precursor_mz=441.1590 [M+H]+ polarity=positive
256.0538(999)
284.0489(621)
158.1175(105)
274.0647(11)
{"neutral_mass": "440.1518", "formula": "C22H24N4O4S", "precursor_ion": "C22H25N4O4S+", "rdbe": "13", "name": "ETHYL 1-(2-{7-METHYL-4-OXO-2-PHENYL-4H,5H-[1,3]THIAZOLO[4,5-D]PYRIDAZIN-5-YL}ACETYL)PIPERIDINE-4-CARBOXYLATE", "smiles": "CCOC(=O)C1CCN(C(=O)Cn2nc(C)c3sc(-c4ccccc4)nc3c2=O)CC1", "instrument": "Orbitrap ID-X", "collision_energy": "NCE 30"}
